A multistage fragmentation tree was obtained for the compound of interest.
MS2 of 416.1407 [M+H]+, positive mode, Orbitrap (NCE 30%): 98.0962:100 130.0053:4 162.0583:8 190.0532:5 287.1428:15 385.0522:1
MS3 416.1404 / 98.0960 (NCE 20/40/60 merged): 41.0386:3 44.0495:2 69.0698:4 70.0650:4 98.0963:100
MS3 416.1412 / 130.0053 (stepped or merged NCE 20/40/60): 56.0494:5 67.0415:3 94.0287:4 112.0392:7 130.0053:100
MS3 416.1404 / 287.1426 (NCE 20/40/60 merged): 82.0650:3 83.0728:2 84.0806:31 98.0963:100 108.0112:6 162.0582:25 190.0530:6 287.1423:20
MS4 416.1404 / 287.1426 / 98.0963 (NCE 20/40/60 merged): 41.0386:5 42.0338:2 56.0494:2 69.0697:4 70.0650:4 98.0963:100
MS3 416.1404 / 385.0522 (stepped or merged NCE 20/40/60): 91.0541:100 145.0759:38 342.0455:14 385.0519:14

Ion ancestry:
C18H27ClN3O4S+, minus C12H15ClN2O4S gives C6H12N+
C18H27ClN3O4S+, minus C13H22N2O3S gives C5H5ClNO+
C18H27ClN3O4S+, minus C5H4ClNO gives C13H23N2O3S+, minus C7H11NO3S gives C6H12N+
Formula: C18H26ClN3O4S
Smiles: c1(OCC2CCN(C(=O)C3CCN(S(C)(=O)=O)CC3)CC2)ccncc1Cl
